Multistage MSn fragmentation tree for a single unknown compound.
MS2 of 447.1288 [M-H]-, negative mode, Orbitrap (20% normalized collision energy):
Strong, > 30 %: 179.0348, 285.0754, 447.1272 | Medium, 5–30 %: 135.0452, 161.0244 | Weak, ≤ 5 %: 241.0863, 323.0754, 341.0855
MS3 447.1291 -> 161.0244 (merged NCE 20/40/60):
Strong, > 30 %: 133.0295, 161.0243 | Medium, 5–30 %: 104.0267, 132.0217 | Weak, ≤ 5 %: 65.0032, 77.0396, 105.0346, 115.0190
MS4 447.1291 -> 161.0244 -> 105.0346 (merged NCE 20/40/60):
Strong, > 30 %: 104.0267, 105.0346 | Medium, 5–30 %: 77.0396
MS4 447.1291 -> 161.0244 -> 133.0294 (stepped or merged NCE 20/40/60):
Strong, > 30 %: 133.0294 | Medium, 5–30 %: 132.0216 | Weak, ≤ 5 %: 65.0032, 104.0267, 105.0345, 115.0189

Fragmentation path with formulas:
C22H23O10- -(C13H18O7)-> C9H5O3- -(C2O2)-> C7H5O-
C22H23O10- -(C13H18O7)-> C9H5O3- -(CO)-> C8H5O2-
What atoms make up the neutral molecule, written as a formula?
C22H24O10
To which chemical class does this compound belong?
Carbohydrates and carbohydrate conjugates
Any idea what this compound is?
populoside
Annotation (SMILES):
C(O)C1OC(Oc2ccccc2COC(=O)C=Cc2ccc(O)c(O)c2)C(O)C(O)C1O
